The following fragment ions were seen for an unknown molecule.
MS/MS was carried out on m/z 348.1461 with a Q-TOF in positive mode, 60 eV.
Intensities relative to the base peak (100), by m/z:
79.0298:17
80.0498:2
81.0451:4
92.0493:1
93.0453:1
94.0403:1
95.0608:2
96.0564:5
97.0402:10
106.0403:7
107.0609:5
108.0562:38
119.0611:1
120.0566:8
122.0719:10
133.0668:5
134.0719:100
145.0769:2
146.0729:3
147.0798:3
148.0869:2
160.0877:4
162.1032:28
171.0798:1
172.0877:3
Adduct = [M+H]+
Formula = C19H17N5O2
Name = 2-{3-[3-(1-benzofuran-2-yl)-1,2,4-oxadiazol-5-yl]piperidin-1-yl}pyrimidine
Smiles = c1cnc(N2CCCC(c3nc(-c4cc5ccccc5o4)no3)C2)nc1
